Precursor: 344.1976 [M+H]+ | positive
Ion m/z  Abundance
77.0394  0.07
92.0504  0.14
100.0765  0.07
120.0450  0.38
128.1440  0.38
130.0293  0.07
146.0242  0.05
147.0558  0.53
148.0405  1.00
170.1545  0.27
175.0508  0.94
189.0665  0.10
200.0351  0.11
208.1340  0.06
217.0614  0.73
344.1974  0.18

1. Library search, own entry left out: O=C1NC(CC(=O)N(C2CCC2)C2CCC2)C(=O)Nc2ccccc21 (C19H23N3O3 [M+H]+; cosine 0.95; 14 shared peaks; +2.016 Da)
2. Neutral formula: C19H25N3O3
3. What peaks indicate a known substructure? 77.0394 = phenyl
4. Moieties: amide, lactam, benzene ring
5. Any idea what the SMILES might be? C(CC)(CC)N(C(=O)CC1NC(=O)c2ccccc2NC1=O)C1CC1
6. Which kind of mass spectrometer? Bruker timsTOF Pro 2
7. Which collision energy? stepped 20/40/60 eV
8. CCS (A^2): 182.6
